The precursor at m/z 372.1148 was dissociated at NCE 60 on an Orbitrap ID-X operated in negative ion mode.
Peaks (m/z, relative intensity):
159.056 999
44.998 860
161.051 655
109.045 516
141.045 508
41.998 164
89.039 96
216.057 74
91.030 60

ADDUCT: [M+HCOO]-
NEUTRAL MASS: 327.1183
FORMULA: C18H15F2N3O
FRAGMENTS: 161.051 C9H6FN2-; 141.045 C9H5N2-; 109.045 C7H6F-; 89.039 C7H5-; 41.998 CNO-
DIAGNOSTIC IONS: 41.998 = cyanate
SMILES: Cc1ccc(F)cc1C(=O)NCc1ccc(-n2ccnc2)c(F)c1
